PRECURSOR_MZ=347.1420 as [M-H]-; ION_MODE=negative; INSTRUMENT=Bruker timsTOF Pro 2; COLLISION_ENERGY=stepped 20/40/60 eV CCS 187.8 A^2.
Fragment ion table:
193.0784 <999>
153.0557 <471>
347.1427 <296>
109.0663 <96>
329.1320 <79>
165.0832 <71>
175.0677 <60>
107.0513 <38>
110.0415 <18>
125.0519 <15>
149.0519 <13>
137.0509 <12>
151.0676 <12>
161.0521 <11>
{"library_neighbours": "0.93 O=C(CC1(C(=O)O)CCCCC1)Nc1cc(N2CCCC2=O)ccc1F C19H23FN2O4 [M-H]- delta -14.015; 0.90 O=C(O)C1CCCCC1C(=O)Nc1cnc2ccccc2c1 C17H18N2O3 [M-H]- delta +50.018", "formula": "C18H21FN2O4", "groups": "carboxylic acid; amide; lactam; benzene ring; aryl fluoride", "smiles": "O=C(CC1(C(=O)O)CCCC1)Nc1cc(N2CCCC2=O)ccc1F"}
